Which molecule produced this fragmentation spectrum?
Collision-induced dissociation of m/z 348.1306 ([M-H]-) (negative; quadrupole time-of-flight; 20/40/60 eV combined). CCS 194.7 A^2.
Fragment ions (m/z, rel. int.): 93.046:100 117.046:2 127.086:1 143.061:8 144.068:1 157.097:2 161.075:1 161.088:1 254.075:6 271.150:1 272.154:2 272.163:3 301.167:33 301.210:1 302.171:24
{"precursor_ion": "C16H19FN5OS-", "formula": "C16H20FN5OS", "groups": "tertiary amine; urea; pyridine; pyrrolidine; thiazole", "smiles": "Cc1nc(CN2CC(F)CC2CNC(=O)Nc2cccnc2)cs1"}
